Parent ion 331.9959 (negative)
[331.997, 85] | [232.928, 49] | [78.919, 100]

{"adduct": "[M-H]-", "formula": "C12H16BrNO3S", "precursor_ion": "C12H15BrNO3S-", "diagnostic_ions": "78.919 = bromide", "smiles": "CC(C)(C)NC(=O)c1ccc(Br)c(S(C)(=O)=O)c1", "instrument": "Bruker timsTOF Pro 2", "collision_energy": "20/40/60 eV combined", "ccs": "168.3"}
